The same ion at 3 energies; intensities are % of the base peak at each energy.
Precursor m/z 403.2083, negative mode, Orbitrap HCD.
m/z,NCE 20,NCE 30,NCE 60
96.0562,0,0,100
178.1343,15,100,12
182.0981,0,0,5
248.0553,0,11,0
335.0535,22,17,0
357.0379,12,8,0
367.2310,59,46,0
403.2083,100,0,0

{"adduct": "[M+Cl]-", "fragments": "367.2310 C19H29F2N4O-; 96.0562 C4H6N3-", "formula": "C19H30F2N4O", "smiles": "C(C)(NC(=O)Nc1nn(C2CCCCC2)cc1C)C1CCC(F)(F)CC1"}
